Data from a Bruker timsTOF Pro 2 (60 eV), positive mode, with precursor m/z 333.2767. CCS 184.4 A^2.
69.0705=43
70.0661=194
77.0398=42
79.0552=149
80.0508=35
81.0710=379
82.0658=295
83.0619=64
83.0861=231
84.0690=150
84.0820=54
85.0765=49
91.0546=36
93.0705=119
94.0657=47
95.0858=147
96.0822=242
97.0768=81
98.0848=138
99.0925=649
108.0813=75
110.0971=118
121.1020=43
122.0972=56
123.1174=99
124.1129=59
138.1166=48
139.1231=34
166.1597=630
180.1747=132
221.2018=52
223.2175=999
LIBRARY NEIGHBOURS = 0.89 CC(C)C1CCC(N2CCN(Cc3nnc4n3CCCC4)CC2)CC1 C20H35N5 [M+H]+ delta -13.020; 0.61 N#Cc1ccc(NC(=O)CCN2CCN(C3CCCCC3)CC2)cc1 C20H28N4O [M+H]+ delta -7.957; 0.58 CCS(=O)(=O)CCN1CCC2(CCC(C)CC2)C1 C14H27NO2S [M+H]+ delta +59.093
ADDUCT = [M+H]+
NEUTRAL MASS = 332.2688
CANDIDATE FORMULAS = C18H32N6 (+1.7 ppm), C17H36N2O4 (+5.8 ppm), C18H37FN2S (+9.9 ppm); 9 CHNOPSFCl formulas within 10 ppm
FORMULA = C18H32N6
PRECURSOR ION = C18H33N6+
SMILES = CC(C)C1CCC(N2CCN(Cc3nnnn3C3CC3)CC2)CC1
NAME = 1-[(1-cyclopropyl-1H-1,2,3,4-tetrazol-5-yl)methyl]-4-[4-(propan-2-yl)cyclohexyl]piperazine
